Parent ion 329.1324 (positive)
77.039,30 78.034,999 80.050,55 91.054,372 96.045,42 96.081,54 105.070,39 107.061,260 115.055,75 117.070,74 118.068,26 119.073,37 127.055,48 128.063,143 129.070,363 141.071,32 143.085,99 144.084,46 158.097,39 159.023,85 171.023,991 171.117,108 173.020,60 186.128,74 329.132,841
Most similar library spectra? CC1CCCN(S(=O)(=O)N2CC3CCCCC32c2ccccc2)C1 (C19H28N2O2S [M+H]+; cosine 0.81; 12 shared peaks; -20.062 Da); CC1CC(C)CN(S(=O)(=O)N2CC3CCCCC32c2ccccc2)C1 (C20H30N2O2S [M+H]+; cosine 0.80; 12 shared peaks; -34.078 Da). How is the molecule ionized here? [M+H]+. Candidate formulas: C13H23F2O5P (0.0 ppm), C18H20N2O2S (+1.8 ppm), C12H25ClN2O4S (+8.4 ppm); 60 CHNOPSFCl formulas within 10 ppm. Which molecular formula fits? C18H20N2O2S. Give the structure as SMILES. O=S(=O)(c1ccccn1)N1CC(c2ccccc2)C2(CCC2)C1. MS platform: Bruker timsTOF Pro 2. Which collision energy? stepped 20/40/60 eV. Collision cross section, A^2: 173.2.
